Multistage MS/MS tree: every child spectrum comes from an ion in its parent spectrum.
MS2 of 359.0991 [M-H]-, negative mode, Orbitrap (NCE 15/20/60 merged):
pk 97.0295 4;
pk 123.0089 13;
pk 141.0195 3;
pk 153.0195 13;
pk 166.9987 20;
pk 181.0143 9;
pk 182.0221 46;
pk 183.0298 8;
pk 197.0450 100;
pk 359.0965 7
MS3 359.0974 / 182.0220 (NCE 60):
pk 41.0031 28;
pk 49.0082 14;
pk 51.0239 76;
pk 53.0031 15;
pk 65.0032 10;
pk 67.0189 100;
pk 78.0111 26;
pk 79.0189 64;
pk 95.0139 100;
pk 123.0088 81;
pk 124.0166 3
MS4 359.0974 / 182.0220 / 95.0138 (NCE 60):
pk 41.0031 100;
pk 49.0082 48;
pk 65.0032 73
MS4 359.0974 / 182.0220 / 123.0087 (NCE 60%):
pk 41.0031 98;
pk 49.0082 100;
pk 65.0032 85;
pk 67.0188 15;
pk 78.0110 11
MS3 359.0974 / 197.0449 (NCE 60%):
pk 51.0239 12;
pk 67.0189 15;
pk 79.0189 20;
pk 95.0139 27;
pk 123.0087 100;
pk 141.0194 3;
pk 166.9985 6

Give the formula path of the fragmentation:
C15H19O10-, minus C7H13O5 gives C8H6O5-, minus C3H3O3 gives C5H3O2-
C15H19O10-, minus C7H13O5 gives C8H6O5-, minus C2H3O2 gives C6H3O3-
C15H19O10-, minus C6H10O5 gives C9H9O5-
FORMULA: C15H20O10
NAME: [3,4,5-trihydroxy-6-(hydroxymethyl)oxan-2-yl] 3-hydroxy-4,5-dimethoxybenzoate
SMILES: COc1cc(C(=O)OC2OC(CO)C(O)C(O)C2O)cc(O)c1OC
